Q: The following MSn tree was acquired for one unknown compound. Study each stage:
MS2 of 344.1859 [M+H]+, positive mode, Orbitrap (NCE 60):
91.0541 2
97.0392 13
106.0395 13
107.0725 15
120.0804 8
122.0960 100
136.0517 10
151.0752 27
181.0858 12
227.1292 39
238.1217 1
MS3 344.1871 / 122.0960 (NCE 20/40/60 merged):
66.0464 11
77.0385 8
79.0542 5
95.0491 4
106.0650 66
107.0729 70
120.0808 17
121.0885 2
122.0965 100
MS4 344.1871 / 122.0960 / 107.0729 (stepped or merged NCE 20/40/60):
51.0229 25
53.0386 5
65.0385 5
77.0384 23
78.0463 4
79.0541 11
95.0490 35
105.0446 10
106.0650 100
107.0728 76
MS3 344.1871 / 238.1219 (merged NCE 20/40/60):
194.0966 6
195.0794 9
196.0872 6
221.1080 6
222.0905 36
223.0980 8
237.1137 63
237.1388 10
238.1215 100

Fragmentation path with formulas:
C21H22N5+, minus C13H10N4 gives C8H12N+, minus CH3 gives C7H9N+
C21H22N5+, minus C7H8N gives C14H14N4+
Question: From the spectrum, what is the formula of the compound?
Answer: C21H21N5
Question: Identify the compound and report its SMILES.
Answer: Cc1ccc(Nc2c(-c3ccc(N(C)C)cc3)nc3ncccn23)cc1
